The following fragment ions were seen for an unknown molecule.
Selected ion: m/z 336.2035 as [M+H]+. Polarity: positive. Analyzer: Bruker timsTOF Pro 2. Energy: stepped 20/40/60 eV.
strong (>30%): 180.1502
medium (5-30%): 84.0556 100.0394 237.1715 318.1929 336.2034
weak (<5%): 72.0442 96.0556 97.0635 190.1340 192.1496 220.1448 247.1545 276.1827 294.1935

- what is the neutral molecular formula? C16H25N5O3
- Structure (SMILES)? CC(=O)NCC(=O)NCC(=O)Nc1cc(CC2CCCCC2)n[nH]1
